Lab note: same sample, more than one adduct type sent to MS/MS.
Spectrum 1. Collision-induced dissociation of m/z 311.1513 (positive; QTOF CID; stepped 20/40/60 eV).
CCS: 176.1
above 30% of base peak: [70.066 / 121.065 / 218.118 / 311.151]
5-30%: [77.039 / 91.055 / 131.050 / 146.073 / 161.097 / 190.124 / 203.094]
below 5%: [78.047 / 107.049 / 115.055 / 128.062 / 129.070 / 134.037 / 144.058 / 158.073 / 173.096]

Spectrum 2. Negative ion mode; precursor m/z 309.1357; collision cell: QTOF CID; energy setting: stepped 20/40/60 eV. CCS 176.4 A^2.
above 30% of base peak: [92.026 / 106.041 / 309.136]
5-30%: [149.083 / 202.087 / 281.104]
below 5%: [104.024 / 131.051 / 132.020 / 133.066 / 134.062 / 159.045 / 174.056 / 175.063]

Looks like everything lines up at 310.1440 from 311.1513 as [M+H]+, 310.1430 from 309.1357 as [M-H]- neutral.
FORMULA	C17H18N4O2
FRAGMENTS	from the [M-H]- precursor, 281.104 C15H13N4O2-, 202.087 C12H12NO2-, 149.083 C7H9N4-, 106.041 C5H4N3-, 92.026 C4H2N3-
SMILES	COc1cccc(C2CCCN2C(=O)Cn2ccnc2C#N)c1
